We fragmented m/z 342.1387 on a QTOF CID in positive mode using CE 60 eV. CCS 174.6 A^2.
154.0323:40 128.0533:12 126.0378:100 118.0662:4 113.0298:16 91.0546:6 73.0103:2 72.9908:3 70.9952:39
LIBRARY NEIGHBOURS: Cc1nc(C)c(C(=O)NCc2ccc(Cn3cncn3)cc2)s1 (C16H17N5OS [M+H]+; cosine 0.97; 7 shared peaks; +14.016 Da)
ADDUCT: [M+H]+
CANDIDATE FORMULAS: C17H19N5OS (+1.1 ppm), C13H24FNO6S (+1.7 ppm), C11H21F2N5O3S (-5.6 ppm), C13H25ClFN3O2S (-7.6 ppm); 54 CHNOPSFCl formulas within 10 ppm
FORMULA: C17H19N5OS
PRECURSOR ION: C17H20N5OS+
SMILES: CCc1nc(C)c(C(=O)NCc2ccc(Cn3cncn3)cc2)s1
